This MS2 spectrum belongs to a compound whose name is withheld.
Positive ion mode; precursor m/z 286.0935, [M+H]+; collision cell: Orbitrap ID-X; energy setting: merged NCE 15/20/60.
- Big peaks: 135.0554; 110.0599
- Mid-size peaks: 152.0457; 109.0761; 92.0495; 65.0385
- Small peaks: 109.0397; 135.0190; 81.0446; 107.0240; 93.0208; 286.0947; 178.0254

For [M+H]+ the neutral molecule weighs 286.0935 - 1.0073 = 285.0862.
At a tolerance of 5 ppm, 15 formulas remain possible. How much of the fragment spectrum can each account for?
C13H11N5O3 +0.1 ppm, 100%
C8H12ClN9O +3.1 ppm, 100%
C8H14F3N5OS -3.1 ppm, 50%
C10H12FN5O4 -3.9 ppm, 100%
C8H11F4N5O2 +4.7 ppm, 49%
Tie-break: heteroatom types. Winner C13H11N5O3 (+0.1 ppm, RDBE 11); runner-up C8H12ClN9O needs more element kinds.
Here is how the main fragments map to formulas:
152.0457 C6H6N3O2+, loss of C7H6N2O
135.0554 C7H7N2O+, loss of C6H5N3O2
109.0761 C6H9N2+, loss of C7H3N3O3
109.0397 C5H5N2O+, loss of C8H7N3O2
92.0495 C6H6N+, loss of C7H6N4O3
Structure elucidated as O=C(NCc1ccccn1)Nc1nnc(-c2ccco2)o1; its formula is C13H11N5O3.
